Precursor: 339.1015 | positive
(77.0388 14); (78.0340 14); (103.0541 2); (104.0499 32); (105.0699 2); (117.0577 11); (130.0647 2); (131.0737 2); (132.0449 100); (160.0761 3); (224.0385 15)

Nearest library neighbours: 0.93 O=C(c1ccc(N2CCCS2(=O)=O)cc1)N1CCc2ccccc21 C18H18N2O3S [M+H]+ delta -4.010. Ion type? [M+H]+. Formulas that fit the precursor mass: C15H18N2O5S (+1.7 ppm), C8H15F5N6OS (-1.8 ppm), C10H19ClF4N4S (-3.8 ppm), C8H21ClFN4O5P (+5.9 ppm); 95 CHNOPSFCl formulas within 10 ppm. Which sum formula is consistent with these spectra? C15H18N2O5S. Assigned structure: O=C(O)C1CCCN1C(=O)c1ccc(N2CCCS2(=O)=O)cc1. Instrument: Bruker timsTOF Pro 2. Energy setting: 60 eV. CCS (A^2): 180.5.
